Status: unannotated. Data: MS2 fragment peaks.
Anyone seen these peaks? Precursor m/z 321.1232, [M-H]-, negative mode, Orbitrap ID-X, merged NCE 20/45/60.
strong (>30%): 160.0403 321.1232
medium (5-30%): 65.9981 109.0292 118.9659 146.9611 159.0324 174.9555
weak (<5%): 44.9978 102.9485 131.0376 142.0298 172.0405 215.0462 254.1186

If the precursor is [M-H]-, then M = 321.1232 + 1.0073 = 322.1305 Da.
Entry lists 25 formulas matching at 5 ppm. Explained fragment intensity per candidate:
C13H19N6O2P -0.7 ppm, 62%
C12H15FN8O2 +0.9 ppm, 62%
C9H16F2N8O3 -2.7 ppm, 18%
C19H18N2O3 -3.9 ppm, 65%
C10H20FN6O3P -4.3 ppm, 19%
Final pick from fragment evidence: C19H18N2O3, at -3.9 ppm, RDBE 12.
Fragment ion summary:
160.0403 C9H6NO2-, loss of C10H11NO
159.0324 C9H5NO2-, loss of C10H12NO
131.0376 C8H5NO-, loss of C11H12NO2
109.0292 C6H5O2-, loss of C13H12N2O
Which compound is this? TYRPHOSTIN AG 555, C19H18N2O3, SMILES c1ccccc1CCCNC(=O)C(C#N)=Cc1ccc(O)c(O)c1.
